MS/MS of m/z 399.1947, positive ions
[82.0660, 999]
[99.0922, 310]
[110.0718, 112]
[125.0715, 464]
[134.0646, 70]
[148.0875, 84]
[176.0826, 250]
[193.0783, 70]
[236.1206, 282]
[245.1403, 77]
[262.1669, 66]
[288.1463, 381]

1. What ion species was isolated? [M+H]+
2. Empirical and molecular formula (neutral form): C20H23FN6O2
3. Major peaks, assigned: 288.1463 C14H18N5O2+, 236.1206 C12H15FN3O+, 110.0718 C5H8N3+, 99.0922 C5H11N2+, 82.0660 C5H8N+
4. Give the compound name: 3-(1-{[3-(1,5-dimethyl-1H-pyrazol-4-yl)-1,2-oxazol-5-yl]methyl}pyrrolidin-3-yl)-1-(4-fluorophenyl)urea
5. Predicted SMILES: Cc1c(-c2cc(CN3CCC(NC(=O)Nc4ccc(F)cc4)C3)on2)cnn1C
6. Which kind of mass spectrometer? Bruker timsTOF Pro 2
7. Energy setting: 40 eV
8. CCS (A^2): 208.0
